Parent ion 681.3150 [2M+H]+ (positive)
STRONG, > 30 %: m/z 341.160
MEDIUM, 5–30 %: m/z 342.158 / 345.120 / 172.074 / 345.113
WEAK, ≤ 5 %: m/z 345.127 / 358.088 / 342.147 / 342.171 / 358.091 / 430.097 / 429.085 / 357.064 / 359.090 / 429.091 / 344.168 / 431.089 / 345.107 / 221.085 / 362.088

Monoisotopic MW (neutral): 340.1535. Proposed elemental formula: C18H20N4O3. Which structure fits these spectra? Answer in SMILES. Cc1nnc(C2CN(C(=O)c3cc4c(C)c(C)ccc4[nH]3)CCO2)o1. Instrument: Bruker timsTOF Pro 2. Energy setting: 20 eV. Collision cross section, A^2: 242.0.
